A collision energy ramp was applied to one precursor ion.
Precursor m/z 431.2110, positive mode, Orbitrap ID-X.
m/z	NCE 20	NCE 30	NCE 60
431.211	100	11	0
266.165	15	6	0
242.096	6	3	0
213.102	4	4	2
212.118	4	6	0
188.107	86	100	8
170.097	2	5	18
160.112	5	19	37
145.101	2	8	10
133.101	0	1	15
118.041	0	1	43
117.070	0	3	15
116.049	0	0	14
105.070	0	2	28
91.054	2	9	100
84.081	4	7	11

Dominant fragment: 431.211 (C22H31N4O3S+) at low energy, 91.054 (C7H7+) at high energy.
{"adduct": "[M+H]+", "formula": "C22H30N4O3S", "name": "N-(CYCLOPROPYLMETHYL)-4-{[3,5-DIMETHYL-4-(PIPERIDINE-1-SULFONYL)-1H-PYRAZOL-1-YL]METHYL}BENZAMIDE", "smiles": "Cc1nn(Cc2ccc(C(=O)NCC3CC3)cc2)c(C)c1S(=O)(=O)N1CCCCC1"}
